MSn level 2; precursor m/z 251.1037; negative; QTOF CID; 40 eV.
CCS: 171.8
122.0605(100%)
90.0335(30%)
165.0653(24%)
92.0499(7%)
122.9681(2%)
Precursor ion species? [M-H]-
Neutral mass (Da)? 252.1110
What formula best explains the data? C12H16N2O4
Report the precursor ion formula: C12H15N2O4-
Key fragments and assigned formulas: 165.0653 C8H9N2O2-, 122.0605 C7H8NO-, 90.0335 C6H4N-
Anyone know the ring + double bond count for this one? 6
Which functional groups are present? carboxylic acid; amide; methoxy; pyridine
What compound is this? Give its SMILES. COCc1cncc(C(=O)NCC(C)C(=O)O)c1
Record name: 3-{[5-(methoxymethyl)pyridin-3-yl]formamido}-2-methylpropanoic acid
